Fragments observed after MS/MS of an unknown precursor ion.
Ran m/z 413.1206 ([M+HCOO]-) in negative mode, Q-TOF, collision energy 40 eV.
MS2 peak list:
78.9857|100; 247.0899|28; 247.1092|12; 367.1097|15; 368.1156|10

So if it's [M+HCOO]-, the molecule itself is 413.1206 - 44.9982 = 368.1224 Da.
formula_candidates=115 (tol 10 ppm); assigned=C17H21FN2O4S; error=+4.9 ppm; rdbe=8
Consistent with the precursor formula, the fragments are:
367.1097 C17H20FN2O4S-, loss of formic acid from the adduct (CH2O2)
247.0899 C13H12FN2O2-, loss of C5H10O4S
78.9857 CH3O2S-, loss of C17H19FN2O4
Observed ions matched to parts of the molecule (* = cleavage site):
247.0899 *N(C(=O)c1cc2c(cc1F)NC(=O)CC2)C1CC1
78.9857 *S(C)(=O)=O
In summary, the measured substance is CC(CS(C)(=O)=O)N(C(=O)c1cc2c(cc1F)NC(=O)CC2)C1CC1, of composition C17H21FN2O4S.
Heads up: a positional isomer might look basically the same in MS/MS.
